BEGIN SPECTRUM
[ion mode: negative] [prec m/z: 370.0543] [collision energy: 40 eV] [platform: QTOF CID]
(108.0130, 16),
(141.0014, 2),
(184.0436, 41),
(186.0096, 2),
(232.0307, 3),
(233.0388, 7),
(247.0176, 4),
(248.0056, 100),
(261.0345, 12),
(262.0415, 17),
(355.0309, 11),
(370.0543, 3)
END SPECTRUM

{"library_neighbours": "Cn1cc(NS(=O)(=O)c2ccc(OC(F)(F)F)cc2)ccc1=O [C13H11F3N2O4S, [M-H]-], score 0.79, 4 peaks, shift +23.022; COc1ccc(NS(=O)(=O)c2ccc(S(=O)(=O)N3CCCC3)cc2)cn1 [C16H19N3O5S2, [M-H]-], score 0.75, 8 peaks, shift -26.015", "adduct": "[M-H]-", "formula": "C14H17N3O5S2", "neutral_losses": "CH3 (a methyl radical) to 355.0309", "groups": "methoxy; sulfonamide; benzene ring; pyridine", "smiles": "COc1ccc(NS(=O)(=O)c2cccc(S(=O)(=O)N(C)C)c2)cn1"}
